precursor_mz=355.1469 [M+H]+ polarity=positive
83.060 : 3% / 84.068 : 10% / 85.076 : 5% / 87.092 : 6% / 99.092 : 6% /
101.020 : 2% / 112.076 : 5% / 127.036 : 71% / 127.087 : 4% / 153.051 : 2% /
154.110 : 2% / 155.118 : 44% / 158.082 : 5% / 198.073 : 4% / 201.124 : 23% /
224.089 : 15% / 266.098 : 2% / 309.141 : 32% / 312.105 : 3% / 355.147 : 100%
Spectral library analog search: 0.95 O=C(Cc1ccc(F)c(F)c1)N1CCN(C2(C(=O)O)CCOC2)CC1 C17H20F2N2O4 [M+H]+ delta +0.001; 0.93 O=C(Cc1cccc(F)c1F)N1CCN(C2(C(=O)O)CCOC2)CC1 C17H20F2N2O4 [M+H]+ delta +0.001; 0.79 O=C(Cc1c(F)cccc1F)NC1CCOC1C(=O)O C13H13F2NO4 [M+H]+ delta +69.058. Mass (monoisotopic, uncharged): 354.1391. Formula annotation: C17H20F2N2O4. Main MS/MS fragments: 309.141 C16H19F2N2O2+, 224.089 C12H12F2NO+, 201.124 C9H17N2O3+, 155.118 C8H15N2O+, 127.036 C7H5F2+, 99.092 C5H11N2+, 87.092 C4H11N2+, 84.068 C4H8N2+. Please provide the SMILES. O=C(Cc1cc(F)ccc1F)N1CCN(C2(C(=O)O)CCOC2)CC1. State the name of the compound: 3-{4-[2-(2,5-difluorophenyl)acetyl]piperazin-1-yl}oxolane-3-carboxylic acid. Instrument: Bruker timsTOF Pro 2. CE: stepped 20/40/60 eV. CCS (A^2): 175.3.
